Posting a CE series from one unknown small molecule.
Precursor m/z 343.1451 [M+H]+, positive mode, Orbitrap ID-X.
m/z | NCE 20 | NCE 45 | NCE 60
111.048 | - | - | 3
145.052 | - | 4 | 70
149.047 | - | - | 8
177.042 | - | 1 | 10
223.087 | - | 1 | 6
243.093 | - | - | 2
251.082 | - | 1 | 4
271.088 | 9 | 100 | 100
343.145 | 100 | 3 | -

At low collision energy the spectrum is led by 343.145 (C19H20FN2O3+); at high energy, 271.088 (C15H12FN2O2+) takes over.
Formula: C19H19FN2O3
Structure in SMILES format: c1c(OCC(C)(C)O)ccc2c(Oc3ccc(N)cc3F)ccnc12
